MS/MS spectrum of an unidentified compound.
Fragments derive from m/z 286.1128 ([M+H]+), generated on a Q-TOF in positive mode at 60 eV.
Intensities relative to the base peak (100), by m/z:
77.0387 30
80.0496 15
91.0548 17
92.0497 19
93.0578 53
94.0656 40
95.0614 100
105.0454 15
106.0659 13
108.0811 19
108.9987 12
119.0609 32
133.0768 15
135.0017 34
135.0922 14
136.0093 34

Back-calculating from [M+H]+, 286.1128 - 1.0073 yields a neutral mass of 285.1055 Da.
Within 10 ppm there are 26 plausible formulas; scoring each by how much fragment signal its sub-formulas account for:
C14H15N5S +2.5 ppm, 100%
C13H20ClN3S -3.9 ppm, 100%
C11H19N5S2 -9.3 ppm, 100%
Equal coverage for C14H15N5S and C11H19N5S2 in the MS/MS; the formula we report is C14H15N5S (+2.5 ppm, RDBE 10).
Fragment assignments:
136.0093 C6H4N2S+, loss of C8H12N3
135.0017 C6H3N2S+, loss of C8H13N3
95.0614 C5H7N2+, loss of C9H9N3S
94.0656 C6H8N+, loss of C8H8N4S
93.0578 C6H7N+, loss of C8H9N4S
Taken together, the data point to Cn1cc(C2CCCN2c2ncnc3sccc23)cn1 (C14H15N5S).
